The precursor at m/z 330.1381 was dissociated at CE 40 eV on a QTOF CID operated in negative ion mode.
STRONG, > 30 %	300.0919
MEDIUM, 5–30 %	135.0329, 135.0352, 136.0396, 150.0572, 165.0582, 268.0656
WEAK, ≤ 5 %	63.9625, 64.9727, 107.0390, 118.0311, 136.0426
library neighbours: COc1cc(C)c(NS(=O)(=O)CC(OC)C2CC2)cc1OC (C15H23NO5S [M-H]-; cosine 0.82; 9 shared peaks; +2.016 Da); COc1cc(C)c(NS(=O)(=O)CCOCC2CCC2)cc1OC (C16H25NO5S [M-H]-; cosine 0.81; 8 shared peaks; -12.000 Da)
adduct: [M-H]-
neutral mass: 331.1453
candidate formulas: C15H25NO5S (+0.1 ppm), C15H22FNO6 (+6.8 ppm), C12H27Cl2N3O3 (+7.3 ppm), C10H23ClFN5O4 (+9.4 ppm); 45 CHNOPSFCl formulas within 10 ppm
formula: C15H25NO5S
fragments: 300.0919 C13H18NO5S-; 268.0656 C12H14NO4S-; 165.0582 C6H13O3S-; 150.0572 C8H8NO2-; 135.0352 C4H9NO2S-
groups: methoxy; aniline nitrogen; sulfonamide; benzene ring
smiles: COc1cc(C)c(NS(=O)(=O)CC(OC)C(C)C)cc1OC
